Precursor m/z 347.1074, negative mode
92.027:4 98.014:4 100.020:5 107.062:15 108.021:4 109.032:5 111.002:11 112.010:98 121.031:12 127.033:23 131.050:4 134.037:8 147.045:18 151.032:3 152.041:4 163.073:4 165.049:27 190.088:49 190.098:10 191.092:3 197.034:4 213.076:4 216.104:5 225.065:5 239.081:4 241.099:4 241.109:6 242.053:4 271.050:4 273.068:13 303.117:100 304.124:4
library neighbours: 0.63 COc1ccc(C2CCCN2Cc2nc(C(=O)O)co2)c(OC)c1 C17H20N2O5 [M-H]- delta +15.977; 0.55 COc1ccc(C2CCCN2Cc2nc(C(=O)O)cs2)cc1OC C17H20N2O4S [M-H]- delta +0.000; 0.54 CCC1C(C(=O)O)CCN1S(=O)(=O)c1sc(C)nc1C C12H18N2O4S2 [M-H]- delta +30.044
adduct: [M-H]-
candidate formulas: C17H20N2O4S (+0.9 ppm), C13H19F2N4O3P (-4.6 ppm), C12H18ClFN6O3 (+9.7 ppm); 90 CHNOPSFCl formulas within 10 ppm
formula: C17H20N2O4S
groups: carboxylic acid; methoxy; tertiary amine; benzene ring; pyrrolidine; thiazole
smiles: COc1ccc(C2CCCN2Cc2nc(C(=O)O)cs2)c(OC)c1
name: 2-{[2-(2,4-dimethoxyphenyl)pyrrolidin-1-yl]methyl}-1,3-thiazole-4-carboxylic acid
instrument: Bruker timsTOF Pro 2
collision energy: 40 eV
ccs: 177.8
